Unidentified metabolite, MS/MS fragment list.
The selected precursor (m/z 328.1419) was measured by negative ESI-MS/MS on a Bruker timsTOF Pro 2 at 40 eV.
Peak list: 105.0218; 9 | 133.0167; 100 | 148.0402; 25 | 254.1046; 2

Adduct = [M-H]-
Neutral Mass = 329.1488
Fragments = 148.0402 C8H6NO2-, 133.0167 C5HN4O-, 105.0218 C4HN4-
Formula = C16H19N5O3
Rdbe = 10
Smiles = COc1cc(C#N)ccc1OCC(=O)Nc1nc(C(C)C)nn1C
Name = 2-(4-cyano-2-methoxyphenoxy)-N-[1-methyl-3-(propan-2-yl)-1H-1,2,4-triazol-5-yl]acetamide
